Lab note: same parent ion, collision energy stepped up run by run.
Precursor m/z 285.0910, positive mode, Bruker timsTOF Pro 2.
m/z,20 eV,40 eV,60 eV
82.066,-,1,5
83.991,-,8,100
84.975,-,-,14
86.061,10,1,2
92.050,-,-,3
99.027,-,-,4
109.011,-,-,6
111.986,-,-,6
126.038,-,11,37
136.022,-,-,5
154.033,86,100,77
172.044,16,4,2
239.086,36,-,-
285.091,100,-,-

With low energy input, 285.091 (C12H17N2O4S+) is the prominent product ion; with high energy input, 83.991 (C3H2NS+) is.
adduct	[M+H]+
fragments	239.086 C11H15N2O2S+, 154.033 C7H8NOS+, 126.038 C6H8NS+, 86.061 C4H8NO+, 83.991 C3H2NS+
formula	C12H16N2O4S
smiles	C1(C(=O)O)CN(C(=O)c2csc(C(C)C)n2)CCO1
name	4-[2-(propan-2-yl)-1,3-thiazole-4-carbonyl]morpholine-2-carboxylic acid
